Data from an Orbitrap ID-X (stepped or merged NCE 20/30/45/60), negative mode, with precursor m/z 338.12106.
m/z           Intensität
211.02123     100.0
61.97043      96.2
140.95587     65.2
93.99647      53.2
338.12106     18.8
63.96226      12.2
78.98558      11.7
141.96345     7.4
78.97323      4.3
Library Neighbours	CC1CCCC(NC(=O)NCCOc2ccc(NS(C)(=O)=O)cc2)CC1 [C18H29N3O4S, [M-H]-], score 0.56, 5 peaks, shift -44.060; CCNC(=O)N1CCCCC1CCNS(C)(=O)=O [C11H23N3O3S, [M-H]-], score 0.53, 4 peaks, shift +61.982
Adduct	[M-H]-
Formula	C12H25N3O4S2
Precursor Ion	C12H24N3O4S2-
Fragments	211.02123 C5H11N2O3S2-, 140.95587 CH3NO3S2-, 78.98558 CH3O2S-, 63.96226 O2S-, 61.97043 NOS-
Groups	sulfonamide; urea
Smiles	CCC(C)(C)CNC(=O)N1CCS(=O)(=NS(C)(=O)=O)CC1
